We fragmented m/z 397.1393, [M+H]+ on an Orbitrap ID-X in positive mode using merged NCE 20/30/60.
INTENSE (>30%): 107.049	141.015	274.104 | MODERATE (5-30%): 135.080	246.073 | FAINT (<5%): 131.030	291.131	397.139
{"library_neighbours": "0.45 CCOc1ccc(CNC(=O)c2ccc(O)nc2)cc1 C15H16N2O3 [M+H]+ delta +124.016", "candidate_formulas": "C19H22F2N2O3S (+0.3 ppm), C15H21N6O5P (+2.3 ppm), C22H21FN2O2S (+3.1 ppm), C20H25ClO6 (-4.9 ppm); 83 CHNOPSFCl formulas within 5 ppm", "formula": "C19H22F2N2O3S", "precursor_ion": "C19H23F2N2O3S+", "fragments": "274.104 C16H14F2NO+; 246.073 C14H10F2NO+; 141.015 C7H3F2O+", "class": "Benzenoids > Benzene and substituted derivatives > Anilides", "groups": "amide, sulfonamide, benzene ring, aryl fluoride", "smiles": "CC(CNS(=O)(=O)C(C)C)c1ccc(NC(=O)c2cc(F)cc(F)c2)cc1"}
